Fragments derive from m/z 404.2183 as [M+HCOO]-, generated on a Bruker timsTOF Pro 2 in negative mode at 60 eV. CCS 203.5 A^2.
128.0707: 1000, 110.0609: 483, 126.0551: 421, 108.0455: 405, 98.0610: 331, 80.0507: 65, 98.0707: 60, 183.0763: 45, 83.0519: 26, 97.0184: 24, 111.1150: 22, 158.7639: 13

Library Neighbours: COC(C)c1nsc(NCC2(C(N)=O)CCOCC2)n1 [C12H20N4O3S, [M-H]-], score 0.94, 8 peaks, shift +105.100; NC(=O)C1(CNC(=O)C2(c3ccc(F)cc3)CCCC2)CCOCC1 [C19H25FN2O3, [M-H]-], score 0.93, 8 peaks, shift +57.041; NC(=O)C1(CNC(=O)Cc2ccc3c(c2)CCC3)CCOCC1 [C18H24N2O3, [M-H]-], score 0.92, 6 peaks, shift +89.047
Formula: C20H29N3O3
Fragments: 128.0707 C6H10NO2-; 126.0551 C6H8NO2-; 110.0609 C6H8NO-; 108.0455 C6H6NO-; 98.0610 C5H8NO-
Smiles: C1(Cc2ccccc2)CCN(C(=O)NCC2(C(N)=O)CCOCC2)CC1
